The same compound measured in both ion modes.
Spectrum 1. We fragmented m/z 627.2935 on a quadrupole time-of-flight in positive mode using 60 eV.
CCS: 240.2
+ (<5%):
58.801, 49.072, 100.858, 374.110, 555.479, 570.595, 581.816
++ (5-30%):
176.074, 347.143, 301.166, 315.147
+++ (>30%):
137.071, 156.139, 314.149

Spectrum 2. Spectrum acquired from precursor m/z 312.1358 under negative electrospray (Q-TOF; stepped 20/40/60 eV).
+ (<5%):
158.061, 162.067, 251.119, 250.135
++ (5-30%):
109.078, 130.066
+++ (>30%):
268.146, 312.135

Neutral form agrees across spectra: 313.1431 from 627.2935 as [2M+H]+; 313.1431 from 312.1358 as [M-H]-.
1. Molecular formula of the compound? C17H19N3O3
2. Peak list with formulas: from the [M-H]- precursor, 268.146 C16H18N3O-, 158.061 C10H8NO-, 130.066 C9H8N-, 109.078 C6H9N2-
3. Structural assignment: Cc1nn(C)c(C)c1C(=O)N1Cc2ccccc2CC1C(=O)O
